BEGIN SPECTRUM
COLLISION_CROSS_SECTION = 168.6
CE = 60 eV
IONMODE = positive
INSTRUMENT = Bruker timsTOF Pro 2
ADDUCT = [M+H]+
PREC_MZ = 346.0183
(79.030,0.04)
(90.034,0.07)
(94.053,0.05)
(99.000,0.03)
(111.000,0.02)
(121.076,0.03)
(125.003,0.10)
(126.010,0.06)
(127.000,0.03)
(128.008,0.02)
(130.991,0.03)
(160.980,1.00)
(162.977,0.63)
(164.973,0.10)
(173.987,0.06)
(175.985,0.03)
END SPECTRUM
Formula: C13H13Cl2N3O2S
Smiles: c1ccc(Cl)c(NS(=O)(=O)c2ccnn2C2CCC2)c1Cl
